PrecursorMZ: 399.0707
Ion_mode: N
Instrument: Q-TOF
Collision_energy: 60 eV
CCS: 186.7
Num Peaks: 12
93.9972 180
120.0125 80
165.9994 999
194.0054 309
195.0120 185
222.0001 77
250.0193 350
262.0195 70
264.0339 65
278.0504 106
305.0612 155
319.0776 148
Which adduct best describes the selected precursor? [M-H]-. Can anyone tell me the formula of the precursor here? C16H17ClFN4O3S-. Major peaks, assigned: 319.0776 C15H13ClFN4O-, 305.0612 C14H11ClFN4O-, 278.0504 C13H10ClFN3O-, 250.0193 C11H6ClFN3O-, 93.9972 CH4NO2S-. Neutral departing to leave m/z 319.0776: CH4O2S. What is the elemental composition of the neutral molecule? C16H18ClFN4O3S. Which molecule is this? (2S)-4-[3-(3-chloro-4-fluorophenyl)-1H-pyrazole-4-carbonyl]-1-methanesulfonyl-2-methylpiperazine. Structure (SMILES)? CC1CN(C(=O)c2c[nH]nc2-c2ccc(F)c(Cl)c2)CCN1S(C)(=O)=O.
